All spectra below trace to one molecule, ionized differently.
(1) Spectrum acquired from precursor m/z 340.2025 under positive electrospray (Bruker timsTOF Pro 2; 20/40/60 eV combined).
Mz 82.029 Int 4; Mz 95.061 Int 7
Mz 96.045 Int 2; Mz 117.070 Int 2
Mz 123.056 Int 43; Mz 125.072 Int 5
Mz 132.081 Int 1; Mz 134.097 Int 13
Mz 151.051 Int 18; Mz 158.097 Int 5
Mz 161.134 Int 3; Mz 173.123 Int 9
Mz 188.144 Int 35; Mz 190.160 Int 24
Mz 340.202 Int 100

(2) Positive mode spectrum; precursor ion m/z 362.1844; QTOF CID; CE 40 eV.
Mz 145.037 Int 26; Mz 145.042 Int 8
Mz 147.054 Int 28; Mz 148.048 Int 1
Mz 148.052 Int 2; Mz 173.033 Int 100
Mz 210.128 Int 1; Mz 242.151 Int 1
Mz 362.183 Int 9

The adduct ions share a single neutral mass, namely 339.1952 from 340.2025 as [M+H]+; 339.1952 from 362.1844 as [M+Na]+.
Formula	C20H25N3O2
Fragments	from the [M+H]+ precursor, 190.160 C13H20N+, 188.144 C13H18N+, 151.051 C7H7N2O2+, 134.097 C9H12N+, 123.056 C6H7N2O+
Smiles	Cc1nc(C(=O)N2CCc3cc(C(C)(C)C)ccc3C2)c(=O)[nH]c1C
Name	3-(6-tert-butyl-1,2,3,4-tetrahydroisoquinoline-2-carbonyl)-5,6-dimethyl-1,2-dihydropyrazin-2-one
